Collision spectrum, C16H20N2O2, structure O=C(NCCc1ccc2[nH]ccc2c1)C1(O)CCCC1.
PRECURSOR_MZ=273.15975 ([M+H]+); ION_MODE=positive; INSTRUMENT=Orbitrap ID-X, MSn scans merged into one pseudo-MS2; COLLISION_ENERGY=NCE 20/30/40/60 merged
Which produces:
89.03851:9 91.05422:23[C7H7+] 115.05418:37[C9H7+] 117.05745:12[C8H7N+] 117.06978:28 143.07301:14[C10H9N+] 144.08069:100[C10H10N+] 187.08659:38[C11H11N2O+]
